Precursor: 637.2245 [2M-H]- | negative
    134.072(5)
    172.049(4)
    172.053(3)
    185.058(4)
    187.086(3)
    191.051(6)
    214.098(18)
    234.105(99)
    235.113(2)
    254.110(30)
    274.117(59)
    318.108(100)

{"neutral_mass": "319.1144", "formula": "C13H16F3N3O3", "precursor_ion": "C26H31F6N6O6-", "fragments": "318.108 C13H15F3N3O3-, 274.117 C12H15F3N3O-, 214.098 C12H12N3O-, 134.072 C7H8N3-", "groups": "carboxylic acid, amide, pyrrolidine, pyrazole, trifluoromethyl", "smiles": "CCCn1cc(C(=O)N2CCC(C(=O)O)(C(F)(F)F)C2)cn1", "instrument": "Bruker timsTOF Pro 2", "collision_energy": "20/40/60 eV combined", "ccs": "227.8"}
